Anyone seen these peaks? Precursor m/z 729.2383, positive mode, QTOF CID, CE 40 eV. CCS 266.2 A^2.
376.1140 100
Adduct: [2M+Na]+
Formula: C18H18F3NO3
